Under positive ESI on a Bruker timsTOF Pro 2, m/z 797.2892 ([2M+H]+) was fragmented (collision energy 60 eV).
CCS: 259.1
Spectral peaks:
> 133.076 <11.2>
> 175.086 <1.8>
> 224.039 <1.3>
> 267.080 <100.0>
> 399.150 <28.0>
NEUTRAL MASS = 398.1413
FORMULA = C20H22N4O3S
GROUPS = amide; aniline nitrogen; sulfonamide; benzene ring; imidazole
SMILES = Cc1nc2ccccc2n1CCNC(=O)c1ccc(N2CCCS2(=O)=O)cc1
NAME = 4-(1,1-dioxo-1lambda6,2-thiazolidin-2-yl)-N-[2-(2-methyl-1H-1,3-benzodiazol-1-yl)ethyl]benzamide
